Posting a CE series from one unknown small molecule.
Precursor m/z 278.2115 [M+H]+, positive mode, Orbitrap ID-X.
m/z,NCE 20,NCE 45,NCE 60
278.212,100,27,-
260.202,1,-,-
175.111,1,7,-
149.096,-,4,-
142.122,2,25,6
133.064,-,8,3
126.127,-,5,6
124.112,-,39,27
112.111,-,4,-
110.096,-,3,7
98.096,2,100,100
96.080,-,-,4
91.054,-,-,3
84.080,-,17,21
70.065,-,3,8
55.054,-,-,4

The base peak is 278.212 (C17H28NO2+) when the collision energy is low and 98.096 (C6H12N+) when it is high.
{"formula": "C17H27NO2", "smiles": "CCCc1ccc(OCC(O)CN2CCCCC2)cc1"}
